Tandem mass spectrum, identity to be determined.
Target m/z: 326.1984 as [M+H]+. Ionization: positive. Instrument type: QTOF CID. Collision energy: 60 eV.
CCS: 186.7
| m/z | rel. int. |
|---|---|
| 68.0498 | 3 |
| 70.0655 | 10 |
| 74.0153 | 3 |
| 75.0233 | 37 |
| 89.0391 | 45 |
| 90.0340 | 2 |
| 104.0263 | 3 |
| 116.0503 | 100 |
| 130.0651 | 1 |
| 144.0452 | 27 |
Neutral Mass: 325.1903
Precursor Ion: C18H24N5O+
Fragments: 116.0503 C8H6N+; 89.0391 C7H5+; 75.0233 C6H3+
Diagnostic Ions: 70.0655 = pyrrolinium (proline/pyrrolidine immonium)
Formula: C18H23N5O
Rdbe: 10
Groups: amide; tertiary amine; benzene ring; pyrrolidine
Smiles: O=C(NC1CCN(C2CCCC2)C1)c1cccc(-n2ccnn2)c1
